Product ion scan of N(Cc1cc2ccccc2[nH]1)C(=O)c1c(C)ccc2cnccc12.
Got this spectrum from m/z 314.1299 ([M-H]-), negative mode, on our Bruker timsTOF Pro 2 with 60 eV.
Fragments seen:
115.058 9
116.051 100
142.066 77
Collision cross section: 178.1
